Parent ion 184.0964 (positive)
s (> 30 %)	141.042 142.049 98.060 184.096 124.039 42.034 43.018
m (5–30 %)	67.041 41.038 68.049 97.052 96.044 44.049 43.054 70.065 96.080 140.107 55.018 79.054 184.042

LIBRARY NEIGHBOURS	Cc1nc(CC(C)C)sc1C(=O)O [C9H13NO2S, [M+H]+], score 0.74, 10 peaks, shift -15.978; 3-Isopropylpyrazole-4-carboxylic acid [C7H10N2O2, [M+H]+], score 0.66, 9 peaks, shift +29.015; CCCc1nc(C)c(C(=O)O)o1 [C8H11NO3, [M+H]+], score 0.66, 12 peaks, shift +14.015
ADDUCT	[M+H]+
CANDIDATE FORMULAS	C7H15F2NS (-1.1 ppm), C9H13NO3 (-2.3 ppm), C4H14ClN5O (+2.4 ppm)
FORMULA	C9H13NO3
PRECURSOR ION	C9H14NO3+
FRAGMENTS	142.049 C6H8NO3+, 141.042 C6H7NO3+, 124.039 C6H6NO2+, 98.060 C5H8NO+, 67.041 C4H5N+
NEUTRAL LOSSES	C3H6 (propene) to 142.049
GROUPS	carboxylic acid
SMILES	Cc1nc(CC(C)C)oc1C(=O)O
INSTRUMENT	Orbitrap ID-X
COLLISION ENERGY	45% (normalized)
